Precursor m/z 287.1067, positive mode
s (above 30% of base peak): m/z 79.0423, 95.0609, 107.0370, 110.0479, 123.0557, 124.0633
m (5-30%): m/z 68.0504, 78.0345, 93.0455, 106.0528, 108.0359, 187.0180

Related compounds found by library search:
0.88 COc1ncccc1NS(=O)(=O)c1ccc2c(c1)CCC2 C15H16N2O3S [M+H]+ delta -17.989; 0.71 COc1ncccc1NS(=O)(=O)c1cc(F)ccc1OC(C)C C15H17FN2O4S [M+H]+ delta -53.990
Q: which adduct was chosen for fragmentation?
[M+H]+
Give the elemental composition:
C12H18N2O4S
MS2 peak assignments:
124.0633 C6H8N2O+, 123.0557 C6H7N2O+, 107.0370 C6H5NO+, 95.0609 C5H7N2+, 79.0423 C5H5N+
What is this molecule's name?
N-(2-methoxypyridin-3-yl)-1-(oxan-2-yl)methanesulfonamide
Deduced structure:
COc1ncccc1NS(=O)(=O)CC1CCCCO1
Which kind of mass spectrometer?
Bruker timsTOF Pro 2
Collision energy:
40 eV
CCS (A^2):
164.0
